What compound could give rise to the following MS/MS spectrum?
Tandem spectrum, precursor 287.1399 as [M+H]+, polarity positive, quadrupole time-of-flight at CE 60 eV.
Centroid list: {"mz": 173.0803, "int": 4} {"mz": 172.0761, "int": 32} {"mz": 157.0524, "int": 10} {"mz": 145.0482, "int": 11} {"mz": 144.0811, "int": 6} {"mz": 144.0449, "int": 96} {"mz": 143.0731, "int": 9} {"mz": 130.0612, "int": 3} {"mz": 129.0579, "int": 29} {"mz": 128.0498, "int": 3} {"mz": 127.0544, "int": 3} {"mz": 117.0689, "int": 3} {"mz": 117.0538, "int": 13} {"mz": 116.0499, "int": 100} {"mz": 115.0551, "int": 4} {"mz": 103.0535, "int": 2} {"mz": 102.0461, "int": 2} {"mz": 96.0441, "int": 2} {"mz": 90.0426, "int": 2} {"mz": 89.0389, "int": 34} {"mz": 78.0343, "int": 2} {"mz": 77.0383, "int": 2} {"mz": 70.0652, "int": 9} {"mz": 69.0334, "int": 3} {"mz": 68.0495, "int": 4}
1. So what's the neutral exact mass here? 286.1317
2. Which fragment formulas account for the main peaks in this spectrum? 172.0761 C11H10NO+; 157.0524 C10H7NO+; 144.0449 C9H6NO+; 129.0579 C9H7N+; 116.0499 C8H6N+
3. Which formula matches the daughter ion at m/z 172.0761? C11H10NO+
4. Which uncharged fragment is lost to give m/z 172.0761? C5H9NO2
5. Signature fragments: 70.0652 = pyrrolinium (proline/pyrrolidine immonium)
6. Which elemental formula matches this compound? C16H18N2O3
7. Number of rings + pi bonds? 9
8. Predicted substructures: carboxylic acid, amide, benzene ring, indole, pyrrolidine
9. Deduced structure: CCn1cc(C(=O)N2CCC(C(=O)O)C2)c2ccccc21
